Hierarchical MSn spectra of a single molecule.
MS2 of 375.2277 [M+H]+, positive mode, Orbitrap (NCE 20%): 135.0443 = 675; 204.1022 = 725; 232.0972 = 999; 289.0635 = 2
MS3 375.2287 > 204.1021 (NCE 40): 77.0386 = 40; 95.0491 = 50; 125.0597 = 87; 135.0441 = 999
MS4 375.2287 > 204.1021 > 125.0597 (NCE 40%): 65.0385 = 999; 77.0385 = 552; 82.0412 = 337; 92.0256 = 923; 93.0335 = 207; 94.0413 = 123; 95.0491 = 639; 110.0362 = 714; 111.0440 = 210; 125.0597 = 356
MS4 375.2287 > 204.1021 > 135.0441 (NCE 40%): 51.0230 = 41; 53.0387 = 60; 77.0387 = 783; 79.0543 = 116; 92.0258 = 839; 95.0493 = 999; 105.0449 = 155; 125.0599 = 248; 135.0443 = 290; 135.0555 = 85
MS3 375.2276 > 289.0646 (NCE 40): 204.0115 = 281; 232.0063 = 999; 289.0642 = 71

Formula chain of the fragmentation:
C21H31N2O4+ -(C9H17NO2)-> C12H14NO2+ -(C5H5N)-> C7H9O2+
C21H31N2O4+ -(C9H17NO2)-> C12H14NO2+ -(C4H7N)-> C8H7O2+
formula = C21H30N2O4
smiles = COc1ccc(C(=O)N2CCCC2C(=O)NCC2CCOC2C(C)C)cc1
